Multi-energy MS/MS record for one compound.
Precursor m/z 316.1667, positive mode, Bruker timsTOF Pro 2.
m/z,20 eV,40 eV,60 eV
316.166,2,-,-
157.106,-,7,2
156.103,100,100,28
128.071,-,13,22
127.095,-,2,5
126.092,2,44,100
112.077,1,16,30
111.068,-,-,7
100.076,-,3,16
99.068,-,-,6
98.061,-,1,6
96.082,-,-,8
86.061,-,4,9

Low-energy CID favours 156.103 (C8H14NO2+), whereas high-energy CID favours 126.092 (C7H12NO+).
{"adduct": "[M+H]+", "fragments": "156.103 C8H14NO2+, 128.071 C6H10NO2+, 126.092 C7H12NO+, 112.077 C6H10NO+, 100.076 C5H10NO+", "formula": "C17H21N3O3", "smiles": "Cc1ccc(-c2noc(CN3CCOC4COCCC43)n2)cc1", "name": "rac-5-{[(4aR,8aR)-octahydropyrano[3,4-b][1,4]oxazin-1-yl]methyl}-3-(4-methylphenyl)-1,2,4-oxadiazole"}
